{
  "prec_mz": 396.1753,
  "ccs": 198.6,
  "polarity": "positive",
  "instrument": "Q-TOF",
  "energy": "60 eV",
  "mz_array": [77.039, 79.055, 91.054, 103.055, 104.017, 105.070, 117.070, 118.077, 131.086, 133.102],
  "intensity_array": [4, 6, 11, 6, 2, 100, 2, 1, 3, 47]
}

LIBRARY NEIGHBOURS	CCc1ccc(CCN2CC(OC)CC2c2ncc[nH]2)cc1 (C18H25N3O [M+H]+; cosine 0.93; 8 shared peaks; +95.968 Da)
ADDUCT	[M+H]+
CANDIDATE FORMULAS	C12H26FN9OS2 (-1.4 ppm), C17H28F2NO5P (+1.8 ppm), C22H22F5N (+2.0 ppm), C22H25N3O2S (+3.2 ppm), C13H25N5O9 (+7.1 ppm); 101 CHNOPSFCl formulas within 10 ppm
FORMULA	C22H25N3O2S
DIAGNOSTIC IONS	91.054 = benzyl/tropylium; 77.039 = phenyl
SMILES	CCc1ccc(C(C)NC(=O)CSCc2nc(-c3ccccc3C)no2)cc1
